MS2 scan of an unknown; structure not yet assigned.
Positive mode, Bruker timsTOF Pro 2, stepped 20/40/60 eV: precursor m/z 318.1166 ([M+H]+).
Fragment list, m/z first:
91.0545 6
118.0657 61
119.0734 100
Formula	C17H19NO3S
Smiles	CCOc1ccc(S(=O)(=O)N2CCc3ccccc32)cc1C
